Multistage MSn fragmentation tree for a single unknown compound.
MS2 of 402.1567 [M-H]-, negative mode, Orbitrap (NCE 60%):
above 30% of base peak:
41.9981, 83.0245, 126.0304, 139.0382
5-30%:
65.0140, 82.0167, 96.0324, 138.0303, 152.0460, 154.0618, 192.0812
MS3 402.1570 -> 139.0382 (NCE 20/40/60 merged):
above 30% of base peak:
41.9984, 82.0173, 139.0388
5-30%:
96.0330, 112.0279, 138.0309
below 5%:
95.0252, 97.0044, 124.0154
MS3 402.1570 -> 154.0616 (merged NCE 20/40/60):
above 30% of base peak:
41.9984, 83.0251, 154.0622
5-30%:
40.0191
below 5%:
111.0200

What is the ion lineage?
C22H20N5O3- -(C17H15N2O)-> C5H5N3O2-
C22H20N5O3- -(C16H12N2O)-> C6H8N3O2-
FORMULA	C22H21N5O3
SMILES	Nc1c(C(=O)N2CCN(C3c4ccccc4-c4ccccc43)CC2)[nH]c(=O)[nH]c1=O
